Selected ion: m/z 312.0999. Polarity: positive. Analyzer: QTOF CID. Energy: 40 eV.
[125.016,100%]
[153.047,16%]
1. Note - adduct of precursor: [M+H]+
2. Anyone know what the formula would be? C15H18ClNO4
3. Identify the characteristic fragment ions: 125.016 = chlorobenzyl
4. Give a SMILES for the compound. CC(C)(C(=O)N1CCOC(C(=O)O)C1)c1ccccc1Cl
